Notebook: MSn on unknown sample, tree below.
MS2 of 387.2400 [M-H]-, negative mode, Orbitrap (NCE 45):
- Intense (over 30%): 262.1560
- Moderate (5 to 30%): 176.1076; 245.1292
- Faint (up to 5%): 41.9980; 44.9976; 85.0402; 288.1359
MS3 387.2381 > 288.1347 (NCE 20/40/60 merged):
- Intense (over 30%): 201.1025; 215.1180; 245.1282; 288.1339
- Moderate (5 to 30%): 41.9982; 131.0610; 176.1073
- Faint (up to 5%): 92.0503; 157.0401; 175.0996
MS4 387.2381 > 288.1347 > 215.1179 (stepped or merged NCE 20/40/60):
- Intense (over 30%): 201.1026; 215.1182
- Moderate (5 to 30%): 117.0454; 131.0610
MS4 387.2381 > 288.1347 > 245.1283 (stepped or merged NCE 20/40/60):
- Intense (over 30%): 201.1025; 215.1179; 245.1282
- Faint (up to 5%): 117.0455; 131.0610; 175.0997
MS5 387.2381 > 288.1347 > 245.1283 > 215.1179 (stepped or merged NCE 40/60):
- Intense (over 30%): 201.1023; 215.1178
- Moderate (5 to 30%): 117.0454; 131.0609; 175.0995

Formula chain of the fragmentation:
C21H31N4O3- -(C6H13N)-> C15H18N3O3- -(C2H3NO2)-> C13H15N2O-
C21H31N4O3- -(C6H13N)-> C15H18N3O3- -(CHNO)-> C14H17N2O2- -(CH2O)-> C13H15N2O-
{"formula": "C21H32N4O3", "smiles": "CC(C)(C)C(=O)Nc1ccc(C(=O)NCCNC(=O)NC2CCCCC2)cc1", "name": "N-(2-(3-cyclohexylureido)ethyl)-4-pivalamidobenzamide"}
